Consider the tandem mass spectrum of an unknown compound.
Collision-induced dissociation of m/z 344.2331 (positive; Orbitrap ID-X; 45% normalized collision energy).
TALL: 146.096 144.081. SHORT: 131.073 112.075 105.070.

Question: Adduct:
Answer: [M+H]+
Question: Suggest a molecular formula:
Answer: C20H29N3O2
Question: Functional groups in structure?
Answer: amide; tertiary amine; benzene ring; piperidine
Question: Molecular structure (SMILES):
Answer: CC(C)C(=O)N1CCC(C(=O)NC2CN(C)Cc3ccccc32)CC1
